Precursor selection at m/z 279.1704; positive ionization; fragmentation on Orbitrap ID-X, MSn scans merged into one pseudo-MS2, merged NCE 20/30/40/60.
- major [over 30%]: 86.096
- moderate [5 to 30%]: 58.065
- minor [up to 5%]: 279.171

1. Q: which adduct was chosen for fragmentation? [M+H]+
2. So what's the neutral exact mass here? 278.1630
3. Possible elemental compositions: C15H22N2O3 (+0.3 ppm), C13H24F2N2S (+1.1 ppm), C8H22N8OS (-2.2 ppm), C10H23ClN6O (+3.4 ppm), C9H23N6O2P (+4.0 ppm); 6 CHNOPSFCl formulas within 5 ppm
4. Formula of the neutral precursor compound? C15H22N2O3
5. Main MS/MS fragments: 86.096 C5H12N+; 58.065 C3H8N+
6. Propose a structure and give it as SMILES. CCN(CC)CC(=O)Nc1c(C)cccc1C(=O)OC
7. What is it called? Tolycaine
